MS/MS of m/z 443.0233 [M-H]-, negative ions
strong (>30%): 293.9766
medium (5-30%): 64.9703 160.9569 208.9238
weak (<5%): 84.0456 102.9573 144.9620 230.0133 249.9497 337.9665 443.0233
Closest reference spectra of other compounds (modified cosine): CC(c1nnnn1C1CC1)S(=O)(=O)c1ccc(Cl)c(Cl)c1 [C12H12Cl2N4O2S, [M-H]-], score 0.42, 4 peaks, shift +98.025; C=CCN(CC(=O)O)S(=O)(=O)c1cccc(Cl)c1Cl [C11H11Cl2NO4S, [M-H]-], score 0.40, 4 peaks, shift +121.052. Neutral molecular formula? C18H18Cl2N2O5S. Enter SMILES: COc1ccc(NC(=O)c2cc(S(=O)(=O)N3CCOCC3)c(Cl)cc2Cl)cc1. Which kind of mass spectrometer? Orbitrap ID-X. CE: NCE 30%.
